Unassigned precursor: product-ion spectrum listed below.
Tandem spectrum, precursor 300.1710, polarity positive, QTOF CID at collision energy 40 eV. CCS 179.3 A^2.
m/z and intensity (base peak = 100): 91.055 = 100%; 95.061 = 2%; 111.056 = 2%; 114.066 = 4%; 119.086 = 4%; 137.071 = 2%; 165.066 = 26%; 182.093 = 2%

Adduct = [M+H]+
Formula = C17H21N3O2
Smiles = CCC(NC(=O)CCc1nnc(C2CC2)o1)c1ccccc1
